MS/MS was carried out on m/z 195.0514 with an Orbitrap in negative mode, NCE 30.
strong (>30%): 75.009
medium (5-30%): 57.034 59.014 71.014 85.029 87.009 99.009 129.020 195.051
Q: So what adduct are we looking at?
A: [M-H]-
Q: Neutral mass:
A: 196.0583
Q: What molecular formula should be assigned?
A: C6H12O7
Q: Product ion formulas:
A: 129.020 C5H5O4-; 99.009 C4H3O3-; 87.009 C3H3O3-; 75.009 C2H3O3-; 59.014 C2H3O2-
Q: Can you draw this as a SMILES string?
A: O=C(O)C(O)C(O)C(O)C(O)CO
Q: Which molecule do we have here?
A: gluconic acid
